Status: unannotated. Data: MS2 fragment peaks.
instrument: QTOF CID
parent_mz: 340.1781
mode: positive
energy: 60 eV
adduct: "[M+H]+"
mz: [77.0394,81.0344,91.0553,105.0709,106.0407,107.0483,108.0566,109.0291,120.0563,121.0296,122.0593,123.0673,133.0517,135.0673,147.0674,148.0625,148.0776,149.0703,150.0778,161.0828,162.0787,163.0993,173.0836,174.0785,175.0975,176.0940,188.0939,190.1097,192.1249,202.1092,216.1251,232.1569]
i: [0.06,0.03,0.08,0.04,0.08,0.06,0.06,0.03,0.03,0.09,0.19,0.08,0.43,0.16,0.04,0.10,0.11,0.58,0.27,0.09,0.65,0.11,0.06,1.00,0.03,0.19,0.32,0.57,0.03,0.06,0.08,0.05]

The [M+H]+ assignment implies a neutral mass of 340.1781 - 1.0073 = 339.1708 Da.
31 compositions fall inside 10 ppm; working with C18H21N5O2 (+3.8 ppm; RDBE 11).
Candidate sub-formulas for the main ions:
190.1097 C9H12N5+, loss of C9H10O2
188.0939 C9H10N5+, loss of C9H12O2
176.0940 C8H10N5+, loss of C10H12O2
174.0785 C8H8N5+, loss of C10H14O2
162.0787 C7H8N5+, loss of C11H14O2
150.0778 C6H8N5+, loss of C12H14O2
133.0517 C6H5N4+, loss of C12H17NO2
Solution: N-[(2,3-dihydro-1,4-benzodioxin-2-yl)methyl]-9-methyl-N-propyl-9H-purin-6-amine (C18H21N5O2), SMILES CCCN(CC1COc2ccccc2O1)c1ncnc2c1ncn2C.
